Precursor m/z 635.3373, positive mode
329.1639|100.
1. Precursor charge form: [2M+Na]+
2. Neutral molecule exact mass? 306.1744
3. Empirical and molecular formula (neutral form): C17H23FN2O2
4. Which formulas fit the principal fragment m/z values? 329.1639 C17H23FN2NaO2+
5. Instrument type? Bruker timsTOF Pro 2
6. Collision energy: 20/40/60 eV combined
7. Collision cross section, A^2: 248.1
